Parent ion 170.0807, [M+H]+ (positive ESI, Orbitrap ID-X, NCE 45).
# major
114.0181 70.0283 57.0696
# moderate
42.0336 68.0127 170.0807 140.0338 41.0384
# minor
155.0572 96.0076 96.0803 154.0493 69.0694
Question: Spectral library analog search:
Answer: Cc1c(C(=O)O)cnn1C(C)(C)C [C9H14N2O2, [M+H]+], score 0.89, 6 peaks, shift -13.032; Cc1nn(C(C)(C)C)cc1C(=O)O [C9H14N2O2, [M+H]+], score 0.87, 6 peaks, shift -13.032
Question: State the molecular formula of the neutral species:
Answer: C8H11NO3
Question: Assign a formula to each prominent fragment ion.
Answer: 114.0181 C4H4NO3+; 70.0283 C3H4NO+; 57.0696 C4H9+
Question: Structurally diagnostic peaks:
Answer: 57.0696 = butyl cation
Question: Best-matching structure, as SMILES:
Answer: CC(C)(C)c1ncc(C(=O)O)o1
